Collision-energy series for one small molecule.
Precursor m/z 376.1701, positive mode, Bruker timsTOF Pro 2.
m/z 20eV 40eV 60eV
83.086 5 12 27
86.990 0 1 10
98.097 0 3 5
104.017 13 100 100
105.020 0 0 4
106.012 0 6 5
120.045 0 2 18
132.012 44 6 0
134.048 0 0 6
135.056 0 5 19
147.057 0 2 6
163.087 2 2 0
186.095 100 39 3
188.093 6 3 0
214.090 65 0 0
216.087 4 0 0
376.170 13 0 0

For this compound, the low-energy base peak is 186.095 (C9H16NOS+) and the high-energy base peak is 104.017 (C3H6NOS+).
- Precursor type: [M+H]+
- Determine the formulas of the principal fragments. 186.095 C9H16NOS+; 135.056 C7H7N2O+; 104.017 C3H6NOS+; 83.086 C6H11+
- Deduce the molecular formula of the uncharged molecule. C19H25N3O3S
- Report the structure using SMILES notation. CCOc1ccccc1-c1noc(CSCC(=O)NC2CCCCC2)n1
